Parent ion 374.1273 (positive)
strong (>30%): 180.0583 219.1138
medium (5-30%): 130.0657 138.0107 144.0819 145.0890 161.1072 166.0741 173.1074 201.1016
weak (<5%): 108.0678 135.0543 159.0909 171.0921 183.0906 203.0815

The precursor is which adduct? [M+H]+
Monoisotopic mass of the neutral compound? 373.1193
Which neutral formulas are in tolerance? C19H20ClN3O3 (+1.9 ppm), C10H21F5N3O4P (+2.8 ppm), C11H24ClN5O5S (+3.6 ppm), C15H18F3N5OS (+4.3 ppm); 102 CHNOPSFCl formulas within 10 ppm
Formula: C19H20ClN3O3
Key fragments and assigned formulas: 180.0583 C10H11ClN+, 173.1074 C11H13N2+, 161.1072 C10H13N2+
Tentative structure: O=C(CO)Nc1cccc(NC2CCCN(c3ccccc3Cl)C2=O)c1
Instrument: Bruker timsTOF Pro 2
Collision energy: 40 eV
CCS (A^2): 187.4
